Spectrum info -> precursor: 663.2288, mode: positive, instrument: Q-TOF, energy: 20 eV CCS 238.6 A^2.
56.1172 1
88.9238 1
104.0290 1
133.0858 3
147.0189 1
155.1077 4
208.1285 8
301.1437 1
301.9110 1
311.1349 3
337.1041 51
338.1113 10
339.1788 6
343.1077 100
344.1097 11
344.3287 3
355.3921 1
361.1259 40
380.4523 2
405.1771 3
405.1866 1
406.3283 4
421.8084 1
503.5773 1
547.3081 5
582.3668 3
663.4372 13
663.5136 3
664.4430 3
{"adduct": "[2M+Na]+", "neutral_mass": "320.1195", "formula": "C16H20N2O3S", "precursor_ion": "C32H40N4NaO6S2+", "smiles": "O=S(=O)(Cc1noc2ccccc12)N1CCCC1C1CCC1"}
